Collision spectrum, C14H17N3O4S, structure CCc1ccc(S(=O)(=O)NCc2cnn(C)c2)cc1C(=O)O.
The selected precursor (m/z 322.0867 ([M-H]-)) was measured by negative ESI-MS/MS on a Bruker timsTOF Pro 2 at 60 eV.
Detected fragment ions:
LOW (up to 5%): 104.063
MID (5 to 30%): 118.067, 81.045, 167.017, 169.020, 110.072, 156.011, 156.022, 138.014, 77.967
HIGH (over 30%): 120.082, 184.043, 63.963, 78.974, 79.981, 64.971
CCS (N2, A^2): 169.1
